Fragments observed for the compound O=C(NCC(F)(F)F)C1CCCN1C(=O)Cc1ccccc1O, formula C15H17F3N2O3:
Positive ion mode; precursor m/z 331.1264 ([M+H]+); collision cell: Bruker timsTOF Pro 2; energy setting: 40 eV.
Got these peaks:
s 30-100%	70.0652 [C4H8N+],107.0496 [C7H7O+]
m 5-30%	77.0384 [C6H5+],197.0900 [C7H12F3N2O+]
w 0-5%	79.0539 [C6H7+]
CCS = 170.5
